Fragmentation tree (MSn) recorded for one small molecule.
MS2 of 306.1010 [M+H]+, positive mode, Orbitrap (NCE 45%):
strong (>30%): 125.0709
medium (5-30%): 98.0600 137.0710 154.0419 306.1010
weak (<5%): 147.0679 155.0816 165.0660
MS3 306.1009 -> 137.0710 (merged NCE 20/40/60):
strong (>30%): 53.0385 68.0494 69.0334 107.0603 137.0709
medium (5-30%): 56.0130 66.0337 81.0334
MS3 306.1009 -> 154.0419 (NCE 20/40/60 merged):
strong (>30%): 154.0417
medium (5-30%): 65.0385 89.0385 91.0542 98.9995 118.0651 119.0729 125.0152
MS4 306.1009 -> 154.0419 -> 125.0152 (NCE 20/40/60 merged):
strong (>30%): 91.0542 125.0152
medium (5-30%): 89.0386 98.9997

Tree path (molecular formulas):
C15H17ClN3O2+ -(C8H8ClNO)-> C7H9N2O+
C15H17ClN3O2+ -(C7H8N2O2)-> C8H9ClN+ -(CH3N)-> C7H6Cl+
1. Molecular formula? C15H16ClN3O2
2. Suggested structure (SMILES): Cc1ccc(NC(=O)Cn2cnc(C)c(C)c2=O)cc1Cl
